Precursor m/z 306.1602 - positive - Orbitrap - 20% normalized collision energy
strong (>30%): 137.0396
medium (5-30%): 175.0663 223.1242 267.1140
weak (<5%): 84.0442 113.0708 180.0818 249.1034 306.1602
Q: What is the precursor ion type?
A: [M+H]+
Q: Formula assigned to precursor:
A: C16H21FN3O2+
Q: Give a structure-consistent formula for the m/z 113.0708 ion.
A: C5H9N2O+
Q: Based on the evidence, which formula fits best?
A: C16H20FN3O2
Q: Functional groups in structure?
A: amide; urea; benzene ring; piperazine; aryl fluoride
Q: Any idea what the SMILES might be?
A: Cc1ccc(C(=O)N2CCN(C(=O)NC3CC3)CC2)cc1F
